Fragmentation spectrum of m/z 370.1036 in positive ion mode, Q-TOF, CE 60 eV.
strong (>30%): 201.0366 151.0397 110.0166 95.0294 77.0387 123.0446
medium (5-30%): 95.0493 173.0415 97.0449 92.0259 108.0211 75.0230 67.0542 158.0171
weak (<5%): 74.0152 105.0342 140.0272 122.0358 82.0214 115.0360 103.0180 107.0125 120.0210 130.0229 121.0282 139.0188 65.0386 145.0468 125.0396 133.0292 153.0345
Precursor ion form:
[M+H]+
Which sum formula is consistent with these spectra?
C16H17F2N3O3S
Structural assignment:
COc1ccc(C(=O)N2CCN(c3nccs3)CC2)cc1OC(F)F
